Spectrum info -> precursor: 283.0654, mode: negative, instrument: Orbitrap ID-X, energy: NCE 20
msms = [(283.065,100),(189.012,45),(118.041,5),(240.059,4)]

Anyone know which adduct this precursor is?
[M-H]-
Formula:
C14H12N4OS
Peak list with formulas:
240.059 C13H10N3S-; 189.012 C9H5N2OS-
What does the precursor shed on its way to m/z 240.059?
CHNO
Resolved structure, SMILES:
Cc1ccc2[nH]c(N)nc(=O)c2c1Sc1ccncc1
Known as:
Nolatrexed
